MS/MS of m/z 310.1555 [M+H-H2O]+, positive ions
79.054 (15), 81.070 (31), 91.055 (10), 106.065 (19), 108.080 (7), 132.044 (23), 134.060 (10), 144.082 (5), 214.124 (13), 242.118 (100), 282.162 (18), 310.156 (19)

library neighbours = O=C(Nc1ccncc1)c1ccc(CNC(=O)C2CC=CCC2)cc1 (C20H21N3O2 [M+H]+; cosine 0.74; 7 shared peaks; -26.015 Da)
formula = C18H21N3O3
precursor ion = C18H20N3O2+
neutral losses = CO (carbon monoxide) to 282.162
groups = carboxylic acid; amide; benzene ring; pyrazole
smiles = c1ccc(Cn2cccn2)cc1NC(=O)CC1(C(=O)O)CCCC1
instrument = Bruker timsTOF Pro 2
collision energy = stepped 20/40/60 eV
ccs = 171.4
